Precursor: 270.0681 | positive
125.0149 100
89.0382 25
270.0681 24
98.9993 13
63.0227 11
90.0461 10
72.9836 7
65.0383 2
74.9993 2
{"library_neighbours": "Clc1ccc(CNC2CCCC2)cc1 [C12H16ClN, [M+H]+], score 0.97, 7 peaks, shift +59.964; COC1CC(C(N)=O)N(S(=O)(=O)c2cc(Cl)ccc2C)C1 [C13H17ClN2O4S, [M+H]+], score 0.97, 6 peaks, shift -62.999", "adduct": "[M+H]+", "neutral_mass": "269.0607", "formula": "C16H12ClNO", "diagnostic_ions": "125.0149 = chlorobenzyl", "smiles": "O=Cc1cn(Cc2ccc(Cl)cc2)c2ccccc12", "name": "Oncrasin-1", "instrument": "Orbitrap ID-X, MSn scans merged into one pseudo-MS2", "collision_energy": "NCE 20/30/40/60 merged"}
